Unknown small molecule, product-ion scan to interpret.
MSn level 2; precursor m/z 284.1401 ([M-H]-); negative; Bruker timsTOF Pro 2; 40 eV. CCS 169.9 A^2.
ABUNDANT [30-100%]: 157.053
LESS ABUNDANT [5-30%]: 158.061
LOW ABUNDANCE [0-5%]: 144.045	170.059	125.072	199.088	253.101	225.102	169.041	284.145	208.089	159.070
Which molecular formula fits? C16H19N3O2
Deduced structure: CNC(=O)C1CCCN1Cc1cc2ccccc2[nH]c1=O
What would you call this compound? N-methyl-1-[(2-oxo-1,2-dihydroquinolin-3-yl)methyl]pyrrolidine-2-carboxamide
